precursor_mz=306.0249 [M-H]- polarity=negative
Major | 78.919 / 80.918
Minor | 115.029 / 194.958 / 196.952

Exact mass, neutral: 307.0320. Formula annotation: C13H14BrN3O. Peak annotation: 78.919 Br-. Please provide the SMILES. c1(C#N)cc(Br)ccc1NC1CCC(=O)N(C)C1. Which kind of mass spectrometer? Bruker timsTOF Pro 2. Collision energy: 60 eV. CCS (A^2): 164.3.
